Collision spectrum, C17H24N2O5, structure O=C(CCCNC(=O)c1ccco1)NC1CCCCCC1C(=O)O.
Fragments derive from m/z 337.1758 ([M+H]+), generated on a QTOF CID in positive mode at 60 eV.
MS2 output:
major (over 30%):
95.013 [C5H3O2+]
moderate (5 to 30%):
95.086 [C7H11+], 105.070 [C8H9+]
minor (up to 5%):
67.054 [C5H7+], 79.054 [C6H7+], 86.060 [C4H8NO+], 93.071 [C7H9+], 133.065 [C9H9O+]
